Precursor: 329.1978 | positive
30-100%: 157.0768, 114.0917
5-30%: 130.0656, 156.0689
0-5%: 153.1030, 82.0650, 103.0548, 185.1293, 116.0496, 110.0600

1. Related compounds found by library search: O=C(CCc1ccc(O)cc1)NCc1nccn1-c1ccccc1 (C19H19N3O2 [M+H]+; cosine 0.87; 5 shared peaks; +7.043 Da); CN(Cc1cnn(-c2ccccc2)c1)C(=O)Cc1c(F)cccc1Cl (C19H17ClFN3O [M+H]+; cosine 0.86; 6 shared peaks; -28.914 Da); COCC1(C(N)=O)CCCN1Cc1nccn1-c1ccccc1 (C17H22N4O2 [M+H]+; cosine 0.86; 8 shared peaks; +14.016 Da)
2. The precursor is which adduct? [M+H]+
3. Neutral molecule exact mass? 328.1899
4. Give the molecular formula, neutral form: C18H24N4O2
5. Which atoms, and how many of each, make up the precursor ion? C18H25N4O2+
6. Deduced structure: C1CN(Cc2nccn2-c2ccccc2)C(COC)(C(=O)NC)C1
7. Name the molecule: 2-(methoxymethyl)-N-methyl-1-[(1-phenyl-1H-imidazol-2-yl)methyl]pyrrolidine-2-carboxamide
8. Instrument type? Bruker timsTOF Pro 2
9. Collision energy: 40 eV
10. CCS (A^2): 178.9
